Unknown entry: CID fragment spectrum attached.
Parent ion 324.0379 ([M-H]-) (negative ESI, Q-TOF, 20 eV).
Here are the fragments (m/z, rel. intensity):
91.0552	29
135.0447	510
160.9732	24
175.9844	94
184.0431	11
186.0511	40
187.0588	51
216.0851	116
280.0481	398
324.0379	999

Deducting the [M-H]- adduct from the precursor gives 324.0379 + 1.0073 = 325.0452 Da.
Mass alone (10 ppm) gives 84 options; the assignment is C14H15NO4S2, error +2.9 ppm, RDBE 8.
Which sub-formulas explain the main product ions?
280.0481 C13H14NO2S2-, loss of carbon dioxide (CO2)
175.9844 C5H6NO2S2-, loss of C9H8O2
135.0447 C8H7O2-, loss of C6H7NO2S2
Q: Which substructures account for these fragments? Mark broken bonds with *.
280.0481 *c1ccc(CCNS(=O)(=O)c2sccc2C)cc1
175.9844 *NS(=O)(=O)c1sccc1C
135.0447 *Cc1ccc(C(=O)O)cc1
Output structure Cc1ccsc1S(=O)(=O)NCCc1ccc(C(=O)O)cc1, formula C14H15NO4S2.
